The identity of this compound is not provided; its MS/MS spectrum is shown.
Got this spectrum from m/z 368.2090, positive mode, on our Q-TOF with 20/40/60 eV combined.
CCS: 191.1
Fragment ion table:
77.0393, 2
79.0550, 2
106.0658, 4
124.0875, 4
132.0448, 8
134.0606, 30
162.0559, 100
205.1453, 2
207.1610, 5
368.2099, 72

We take [M+H]+, so the intact neutral weighs 368.2090 - 1.0073 = 367.2017 Da.
With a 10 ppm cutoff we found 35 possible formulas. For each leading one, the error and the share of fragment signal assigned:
C17H26FN5O3 -0.7 ppm, 100%
C18H30N3O3P -2.1 ppm, 100%
C20H25N5O2 +2.4 ppm, 100%
C15H26ClN9 +4.8 ppm, 100%
C19H29NO6 +6.1 ppm, 100%
Peak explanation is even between C20H25N5O2 and C15H26ClN9. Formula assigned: C20H25N5O2 (+2.4 ppm, RDBE 11).
Main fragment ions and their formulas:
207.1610 C11H19N4+, loss of C9H7NO2
162.0559 C9H8NO2+, loss of C11H18N4
134.0606 C8H8NO+, loss of C12H18N4O
132.0448 C8H6NO+, loss of C12H20N4O
106.0658 C7H8N+, loss of C13H18N4O2
Product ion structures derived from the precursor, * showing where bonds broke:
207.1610 *N1CCC(c2nnc3n2CCCC3)CC1
162.0559 *Cc1ccc2c(c1)NC(=O)CO2
The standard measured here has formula C20H25N5O2 and structure O=C1COc2ccc(CN3CCC(c4nnc5n4CCCC5)CC3)cc2N1.
